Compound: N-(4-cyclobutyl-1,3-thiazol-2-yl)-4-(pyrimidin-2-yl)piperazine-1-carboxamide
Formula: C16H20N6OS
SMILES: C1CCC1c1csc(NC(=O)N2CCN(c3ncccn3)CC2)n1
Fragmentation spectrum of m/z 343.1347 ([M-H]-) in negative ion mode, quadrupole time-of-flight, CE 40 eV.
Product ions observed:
94.041:48 [C4H4N3-]
134.071:3 [C7H8N3-]
150.997:13 [C6H3N2OS-]
153.047:2
163.099:100 [C8H11N4-]
231.100:4
315.103:17 [C14H15N6OS-]
343.133:4 [C16H19N6OS-]
Ion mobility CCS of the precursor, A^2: 193.7
